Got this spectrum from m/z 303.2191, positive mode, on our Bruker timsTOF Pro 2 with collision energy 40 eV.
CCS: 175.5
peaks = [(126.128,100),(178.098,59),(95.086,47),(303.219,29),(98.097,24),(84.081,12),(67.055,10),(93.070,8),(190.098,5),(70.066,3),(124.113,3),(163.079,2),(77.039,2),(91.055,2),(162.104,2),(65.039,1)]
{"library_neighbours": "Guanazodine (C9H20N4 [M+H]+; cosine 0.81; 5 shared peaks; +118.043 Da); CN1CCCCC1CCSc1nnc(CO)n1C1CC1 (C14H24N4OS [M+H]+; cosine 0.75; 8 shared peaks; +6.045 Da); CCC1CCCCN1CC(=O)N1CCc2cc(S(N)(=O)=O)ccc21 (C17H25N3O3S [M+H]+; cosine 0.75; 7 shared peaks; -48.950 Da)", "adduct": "[M+H]+", "neutral_mass": "302.2107", "formula": "C17H26N4O", "fragments": "178.098 C9H12N3O+, 126.128 C8H16N+, 95.086 C7H11+", "diagnostic_ions": "84.081 = tetrahydropyridinium (piperidine type)", "rdbe": "7", "smiles": "O=c1c(C#N)c(CC)c(CC)nn1CCC1CCCCN1C"}
